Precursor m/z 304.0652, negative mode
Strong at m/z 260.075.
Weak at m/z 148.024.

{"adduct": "[M-H]-", "formula": "C15H15NO4S", "precursor_ion": "C15H14NO4S-", "fragments": "260.075 C14H14NO2S-; 148.024 C8H6NS-", "neutral_losses": "CO2 (carbon dioxide) to 260.075", "groups": "carboxylic acid; amide; benzene ring; thiophene", "smiles": "O=C(COCC1CC1)Nc1ccc2sc(C(=O)O)cc2c1", "instrument": "Bruker timsTOF Pro 2", "collision_energy": "20 eV", "ccs": "266.1"}
